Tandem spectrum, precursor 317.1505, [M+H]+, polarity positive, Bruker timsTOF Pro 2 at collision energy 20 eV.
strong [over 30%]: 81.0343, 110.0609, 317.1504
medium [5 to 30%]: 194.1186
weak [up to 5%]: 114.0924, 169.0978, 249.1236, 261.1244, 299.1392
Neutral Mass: 316.1423
Precursor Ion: C17H21N2O4+
Fragments: 249.1236 C13H17N2O3+; 110.0609 C6H8NO+; 81.0343 C5H5O+
Formula: C17H20N2O4
Rdbe: 9
Groups: urea, furan
Smiles: O=C(NC1CC2CCC1O2)N(Cc1ccco1)Cc1ccco1
